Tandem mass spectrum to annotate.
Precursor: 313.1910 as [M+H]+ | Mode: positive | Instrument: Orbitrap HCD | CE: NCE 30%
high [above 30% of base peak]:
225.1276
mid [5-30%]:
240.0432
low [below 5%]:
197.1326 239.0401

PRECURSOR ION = C19H25N2O2+
FRAGMENTS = 225.1276 C16H17O+
FORMULA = C19H24N2O2
SMILES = Cc1cc(C)cc(Oc2ccc(CNC(=O)C(C)N)cc2C)c1
